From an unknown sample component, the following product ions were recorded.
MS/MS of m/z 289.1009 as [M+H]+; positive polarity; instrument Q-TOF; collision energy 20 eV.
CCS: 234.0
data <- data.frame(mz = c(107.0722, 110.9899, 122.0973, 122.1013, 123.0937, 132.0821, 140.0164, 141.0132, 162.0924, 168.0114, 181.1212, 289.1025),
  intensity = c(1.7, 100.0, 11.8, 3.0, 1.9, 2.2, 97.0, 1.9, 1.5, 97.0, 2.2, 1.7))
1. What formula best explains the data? C15H16N2O2S
2. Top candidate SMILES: Cc1cccc(C)c1NC(=O)CNC(=O)c1cccs1
